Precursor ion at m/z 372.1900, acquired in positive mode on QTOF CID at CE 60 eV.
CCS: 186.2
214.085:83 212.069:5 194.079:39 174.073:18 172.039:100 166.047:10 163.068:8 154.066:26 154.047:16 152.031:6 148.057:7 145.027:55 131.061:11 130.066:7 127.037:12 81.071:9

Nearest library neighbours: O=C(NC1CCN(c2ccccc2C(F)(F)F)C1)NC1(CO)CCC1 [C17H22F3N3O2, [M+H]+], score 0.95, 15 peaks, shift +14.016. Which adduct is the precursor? [M+H]+. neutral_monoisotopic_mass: 371.1821. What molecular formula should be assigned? C18H24F3N3O2. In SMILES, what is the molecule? C(=O)(NC1CCC(O)CC1)NC1CCN(c2ccccc2C(F)(F)F)C1.
